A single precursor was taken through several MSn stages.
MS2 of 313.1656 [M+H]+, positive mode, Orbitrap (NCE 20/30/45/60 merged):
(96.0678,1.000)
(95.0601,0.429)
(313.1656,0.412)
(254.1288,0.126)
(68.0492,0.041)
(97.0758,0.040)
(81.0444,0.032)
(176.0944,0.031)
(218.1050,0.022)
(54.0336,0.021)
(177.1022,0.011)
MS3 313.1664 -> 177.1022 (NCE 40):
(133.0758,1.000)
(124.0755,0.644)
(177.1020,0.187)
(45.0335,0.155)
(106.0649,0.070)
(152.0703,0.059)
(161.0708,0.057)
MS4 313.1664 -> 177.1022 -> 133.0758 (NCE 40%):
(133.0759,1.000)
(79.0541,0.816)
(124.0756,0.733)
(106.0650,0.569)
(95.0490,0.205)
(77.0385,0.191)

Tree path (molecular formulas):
C17H21N4O2+ -(C7H8N2O)-> C10H13N2O+ -(C2H4O)-> C8H9N2+
Q: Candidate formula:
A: C17H20N4O2
Q: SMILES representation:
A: CC(=O)Nc1c(OCc2cncn2C)n(C)c2c(C)cccc12
